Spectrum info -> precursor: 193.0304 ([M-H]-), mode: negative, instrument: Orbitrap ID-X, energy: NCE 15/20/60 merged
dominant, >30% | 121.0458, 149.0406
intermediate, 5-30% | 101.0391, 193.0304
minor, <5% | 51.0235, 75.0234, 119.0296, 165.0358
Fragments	149.0406 C9H6FO-; 121.0458 C8H6F-; 101.0391 C8H5-
Formula	C10H7FO3
Groups	carboxylic acid, benzene ring, furan, aryl fluoride
Smiles	Cc1c(C(=O)O)oc2c(F)cccc12
